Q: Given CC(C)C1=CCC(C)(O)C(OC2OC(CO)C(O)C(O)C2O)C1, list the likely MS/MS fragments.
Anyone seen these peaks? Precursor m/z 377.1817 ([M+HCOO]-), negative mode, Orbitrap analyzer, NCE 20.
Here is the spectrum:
large [>30%]: 44.998 [CHO2-]
medium [5-30%]: 59.013 [C2H3O2-] / 71.013 [C3H3O2-] / 89.024 [C3H5O3-] / 101.024 [C4H5O3-] / 119.035 [C4H7O4-] / 179.056 [C6H11O6-] / 331.176 [C16H27O7-] / 377.179
small [<5%]: 113.024 [C5H5O3-] / 143.035 [C6H7O4-] / 161.045 [C6H9O5-]
